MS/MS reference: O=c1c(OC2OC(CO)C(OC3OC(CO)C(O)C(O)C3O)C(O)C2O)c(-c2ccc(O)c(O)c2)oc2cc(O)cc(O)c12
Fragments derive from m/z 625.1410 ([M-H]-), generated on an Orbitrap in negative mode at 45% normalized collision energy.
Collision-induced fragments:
mz <- c(301.0339, 300.0260, 271.0237, 255.0289, 178.9986, 151.0037)
i <- c(27, 100, 13, 7, 7, 9)
